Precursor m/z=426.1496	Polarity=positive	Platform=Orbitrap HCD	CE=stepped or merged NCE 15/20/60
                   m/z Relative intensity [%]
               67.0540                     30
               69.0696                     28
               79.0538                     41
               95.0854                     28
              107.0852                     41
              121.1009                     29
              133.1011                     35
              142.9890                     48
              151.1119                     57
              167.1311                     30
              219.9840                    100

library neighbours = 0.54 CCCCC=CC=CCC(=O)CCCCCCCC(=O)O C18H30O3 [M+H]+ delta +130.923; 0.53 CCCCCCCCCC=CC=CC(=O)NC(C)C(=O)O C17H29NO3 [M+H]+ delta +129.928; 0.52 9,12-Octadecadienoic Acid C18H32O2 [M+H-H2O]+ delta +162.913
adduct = [M+H]+
formula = C21H28ClNO4S
fragments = 167.1311 C10H17NO+, 151.1119 C10H15O+, 133.1011 C10H13+, 121.1009 C9H13+, 107.0852 C8H11+, 95.0854 C7H11+, 79.0538 C6H7+, 67.0540 C5H7+
smiles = O=S(=O)(c1cc(Cl)ccc1OCC1CCC1)N1CC2(CCOCC2)C1C1CC1
